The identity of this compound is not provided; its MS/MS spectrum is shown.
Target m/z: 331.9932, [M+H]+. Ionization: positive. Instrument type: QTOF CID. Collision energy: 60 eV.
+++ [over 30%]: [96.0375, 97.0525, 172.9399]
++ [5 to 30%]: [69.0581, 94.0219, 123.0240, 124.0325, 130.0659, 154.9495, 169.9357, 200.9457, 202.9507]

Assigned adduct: [M+H]+. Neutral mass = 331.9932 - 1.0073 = 330.9859 Da.
Allowing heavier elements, C12H11BrFNO4 fits at +1.1 ppm (RDBE 7).
Fragment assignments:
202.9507 C7H5BrFO+, loss of C5H7NO3
172.9399 C6H3BrF+, loss of C6H9NO4
169.9357 C6H3BrO+, loss of C6H9FNO3
154.9495 C6H4Br+, loss of C6H8FNO4
124.0325 C7H5FO+, loss of C5H7BrNO3
97.0525 C5H7NO+, loss of C7H5BrFO3
96.0375 C6H5F+, loss of C6H7BrNO4
94.0219 C6H3F+, loss of C6H9BrNO4
69.0581 C4H7N+, loss of C8H5BrFO4
Structure: O=C(COc1ccc(Br)cc1F)NC1(C(=O)O)CC1 (C12H11BrFNO4).
